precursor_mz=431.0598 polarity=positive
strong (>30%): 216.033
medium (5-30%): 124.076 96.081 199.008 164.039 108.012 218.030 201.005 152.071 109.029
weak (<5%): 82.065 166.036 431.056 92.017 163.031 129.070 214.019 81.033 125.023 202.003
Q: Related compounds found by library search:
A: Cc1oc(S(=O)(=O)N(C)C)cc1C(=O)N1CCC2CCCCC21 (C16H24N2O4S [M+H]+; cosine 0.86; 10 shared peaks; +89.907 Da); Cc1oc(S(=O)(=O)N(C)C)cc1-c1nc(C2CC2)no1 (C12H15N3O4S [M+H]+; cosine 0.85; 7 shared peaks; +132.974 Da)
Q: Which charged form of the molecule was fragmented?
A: [M+H]+
Q: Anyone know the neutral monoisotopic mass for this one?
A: 430.0521
Q: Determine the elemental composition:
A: C18H20Cl2N2O4S
Q: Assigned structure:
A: Cc1oc(S(=O)(=O)N(C)C)cc1C(=O)N1CCc2c(Cl)cc(Cl)cc2C1C
Q: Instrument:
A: Bruker timsTOF Pro 2
Q: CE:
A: 40 eV
Q: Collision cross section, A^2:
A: 205.6
